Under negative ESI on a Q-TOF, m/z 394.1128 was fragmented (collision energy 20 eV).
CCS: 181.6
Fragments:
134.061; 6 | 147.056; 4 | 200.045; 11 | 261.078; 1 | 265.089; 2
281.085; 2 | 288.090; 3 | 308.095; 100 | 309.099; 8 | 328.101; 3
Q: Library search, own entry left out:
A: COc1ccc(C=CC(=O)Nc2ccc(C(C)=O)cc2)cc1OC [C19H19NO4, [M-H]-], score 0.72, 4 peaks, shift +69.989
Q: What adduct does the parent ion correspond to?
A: [M+HCOO]-
Q: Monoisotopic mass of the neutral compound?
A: 349.1150
Q: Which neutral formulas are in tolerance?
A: C16H14F3N5O (-1.3 ppm), C8H16ClF4N9 (-2.1 ppm), C13H15N7O5 (+3.2 ppm), C10H19ClF3N5O3 (+5.0 ppm), C12H22F3NO5S (-7.1 ppm); 81 CHNOPSFCl formulas within 10 ppm
Q: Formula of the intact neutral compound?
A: C16H14F3N5O
Q: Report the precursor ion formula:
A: C17H15F3N5O3-
Q: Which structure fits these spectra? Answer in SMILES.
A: NC(=O)C(NCc1nnc2ccc(C(F)(F)F)cn12)c1ccccc1
